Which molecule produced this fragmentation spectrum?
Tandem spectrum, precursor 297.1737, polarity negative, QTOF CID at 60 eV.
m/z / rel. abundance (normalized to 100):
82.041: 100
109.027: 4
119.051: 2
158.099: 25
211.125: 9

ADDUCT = [M-H]-
FORMULA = C17H22N4O
SMILES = Cc1n[nH]nc1C(=O)NC1CCCc2ccc(C(C)C)cc21
